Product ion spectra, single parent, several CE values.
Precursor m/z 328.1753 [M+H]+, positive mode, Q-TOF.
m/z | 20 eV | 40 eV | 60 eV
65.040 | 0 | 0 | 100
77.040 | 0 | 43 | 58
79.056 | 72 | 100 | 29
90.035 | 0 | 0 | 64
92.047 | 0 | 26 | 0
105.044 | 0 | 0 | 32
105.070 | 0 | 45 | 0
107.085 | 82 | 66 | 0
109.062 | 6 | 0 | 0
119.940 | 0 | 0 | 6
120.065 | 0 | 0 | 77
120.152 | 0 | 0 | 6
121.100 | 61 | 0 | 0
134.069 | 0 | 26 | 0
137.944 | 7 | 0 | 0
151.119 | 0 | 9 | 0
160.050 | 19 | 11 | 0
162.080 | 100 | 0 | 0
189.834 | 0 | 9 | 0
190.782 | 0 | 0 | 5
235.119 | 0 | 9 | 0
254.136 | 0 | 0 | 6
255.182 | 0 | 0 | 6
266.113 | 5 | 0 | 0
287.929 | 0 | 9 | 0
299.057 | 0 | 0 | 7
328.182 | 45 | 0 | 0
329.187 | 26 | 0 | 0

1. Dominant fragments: 121.100 C9H13+, 107.085 C8H11+, 105.070 C8H9+, 90.035 C6H4N+, 79.056 C6H7+, 77.040 C6H5+, 65.040 C5H5+
2. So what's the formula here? C17H21N5O2
3. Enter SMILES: O=C(CC1CCC2(CCC2)CO1)Nc1cccc(-c2nnn[nH]2)c1
